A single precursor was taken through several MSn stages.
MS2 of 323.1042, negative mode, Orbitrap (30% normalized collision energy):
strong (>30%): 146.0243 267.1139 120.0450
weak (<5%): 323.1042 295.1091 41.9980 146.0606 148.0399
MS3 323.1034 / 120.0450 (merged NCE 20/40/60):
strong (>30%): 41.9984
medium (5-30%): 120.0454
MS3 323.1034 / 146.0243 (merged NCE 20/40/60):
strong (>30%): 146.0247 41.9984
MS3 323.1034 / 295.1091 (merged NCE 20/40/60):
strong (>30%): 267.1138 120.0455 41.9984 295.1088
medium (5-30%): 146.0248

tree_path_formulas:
C18H15N2O4-, minus C11H9NO3 gives C7H6NO-
C18H15N2O4-, minus C10H11NO2 gives C8H4NO2-
C18H15N2O4-, minus CO gives C17H15N2O3-
1. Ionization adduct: [M-H]-
2. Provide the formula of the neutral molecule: C18H16N2O4
3. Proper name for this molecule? 2,2'-ethane-1,2-diylbis(3-hydroxy-2,3-dihydro-1H-isoindol-1-one)
4. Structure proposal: O=C1c2ccccc2C(O)N1CCN1C(=O)c2ccccc2C1O
